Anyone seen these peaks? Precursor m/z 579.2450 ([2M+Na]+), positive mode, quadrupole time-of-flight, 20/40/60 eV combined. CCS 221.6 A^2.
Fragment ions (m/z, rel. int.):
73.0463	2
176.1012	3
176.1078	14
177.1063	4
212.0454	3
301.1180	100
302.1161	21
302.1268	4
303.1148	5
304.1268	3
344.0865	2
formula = C14H18N2O4
fragments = 176.1078 C11H14NO+
smiles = COc1cccc2c1N(CC(=O)NCC(=O)O)CCC2
